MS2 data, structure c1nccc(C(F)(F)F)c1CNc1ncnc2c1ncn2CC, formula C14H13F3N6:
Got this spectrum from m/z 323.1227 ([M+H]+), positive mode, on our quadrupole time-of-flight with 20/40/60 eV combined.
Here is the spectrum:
strong (>30%): 323.1238 160.0379
medium (5-30%): 140.0316 135.0547 133.0267 113.0205 108.0438
weak (<5%): 283.1114
